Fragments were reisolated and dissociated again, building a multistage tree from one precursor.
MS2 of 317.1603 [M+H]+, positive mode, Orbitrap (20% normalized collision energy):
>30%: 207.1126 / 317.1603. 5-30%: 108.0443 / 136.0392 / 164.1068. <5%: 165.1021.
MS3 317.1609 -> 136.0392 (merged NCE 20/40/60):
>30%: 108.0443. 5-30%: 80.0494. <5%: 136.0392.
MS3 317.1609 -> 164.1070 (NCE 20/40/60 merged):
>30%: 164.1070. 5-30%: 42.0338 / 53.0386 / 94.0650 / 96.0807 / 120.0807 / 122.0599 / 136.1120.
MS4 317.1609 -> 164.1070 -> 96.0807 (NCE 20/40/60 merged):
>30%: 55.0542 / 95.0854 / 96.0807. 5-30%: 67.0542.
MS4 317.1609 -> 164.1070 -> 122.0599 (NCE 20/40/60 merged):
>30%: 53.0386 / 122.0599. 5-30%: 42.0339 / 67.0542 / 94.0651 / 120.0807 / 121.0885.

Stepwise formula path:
C16H21N4O3+ -(C9H15N3O)-> C7H6NO2+
FORMULA	C16H20N4O3
SMILES	CC(C)C(NC(=O)c1cccc(=O)n1C)c1nc(C2CC2)no1
